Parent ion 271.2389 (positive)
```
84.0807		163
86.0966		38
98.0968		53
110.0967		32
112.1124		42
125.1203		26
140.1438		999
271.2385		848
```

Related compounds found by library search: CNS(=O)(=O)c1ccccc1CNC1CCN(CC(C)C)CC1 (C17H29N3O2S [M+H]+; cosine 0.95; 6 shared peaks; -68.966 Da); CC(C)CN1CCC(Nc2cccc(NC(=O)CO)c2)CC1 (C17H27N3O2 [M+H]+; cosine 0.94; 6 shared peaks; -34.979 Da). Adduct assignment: [M+H]+. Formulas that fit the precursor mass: C15H30N2O2 (+3.3 ppm). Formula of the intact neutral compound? C15H30N2O2. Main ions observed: 140.1438 C9H18N+; 112.1124 C7H14N+; 98.0968 C6H12N+; 86.0966 C5H12N+; 84.0807 C5H10N+. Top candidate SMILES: C1CC(NCC2(O)CCOCC2)CCN1CC(C)C. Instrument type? Bruker timsTOF Pro 2. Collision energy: 20/40/60 eV combined. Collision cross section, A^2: 164.2.
